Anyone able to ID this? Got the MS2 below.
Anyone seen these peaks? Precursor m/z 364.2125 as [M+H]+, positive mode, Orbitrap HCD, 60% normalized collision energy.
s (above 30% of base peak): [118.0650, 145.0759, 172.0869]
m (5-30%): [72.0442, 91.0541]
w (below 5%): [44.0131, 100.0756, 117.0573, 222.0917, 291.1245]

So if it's [M+H]+, the molecule itself is 364.2125 - 1.0073 = 363.2052 Da.
Note: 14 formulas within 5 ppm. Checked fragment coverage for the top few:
C21H33NS2 -0.6 ppm, 30%
C16H25F4N5 +1.7 ppm, 30%
C20H29NO5 +1.8 ppm, 36%
C21H25N5O -1.9 ppm, 100%
For C21H25N5O, m/z 172.0869 corresponds to C10H10N3+; C20H29NO5 offers no such fragment.
Formula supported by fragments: C21H25N5O, -1.9 ppm, RDBE 12.
My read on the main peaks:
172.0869 C10H10N3+, loss of C11H16N2O
145.0759 C9H9N2+, loss of C12H17N3O
118.0650 C8H8N+, loss of C13H18N4O
117.0573 C8H7N+, loss of C13H19N4O
91.0541 C7H7+, loss of C14H19N5O; benzyl/tropylium
72.0442 C3H6NO+, loss of C18H20N4
Assign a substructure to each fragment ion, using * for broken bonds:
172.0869 *Cc1ccc(-n2cncn2)c(C)c1
118.0650 *NCc1ccc(*)c(C)c1
117.0573 *NCc1ccc(*)c(C)c1
91.0541 *c1ccc(*)c(C)c1
Formula C21H25N5O - structure CCN(CC)C(=O)c1ccc(NCc2ccc(-n3cncn3)c(C)c2)cc1.
Isomers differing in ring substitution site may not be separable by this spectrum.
